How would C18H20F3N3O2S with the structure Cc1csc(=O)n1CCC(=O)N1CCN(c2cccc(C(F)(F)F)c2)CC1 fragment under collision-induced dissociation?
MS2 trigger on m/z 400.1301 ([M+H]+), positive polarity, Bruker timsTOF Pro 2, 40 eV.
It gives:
100.0218(4) (C4H6NS+); 116.0169(60) (C4H6NOS+); 118.0131(4); 128.0170(20) (C5H6NOS+); 170.0276(100) (C7H8NO2S+); 172.0249(7); 229.0948(3) (C11H12F3N2+); 231.1110(22) (C11H14F3N2+); 242.0790(9) (C12H11F3NO+); 243.1105(3) (C12H14F3N2+); 265.1156(4); 285.1221(9)
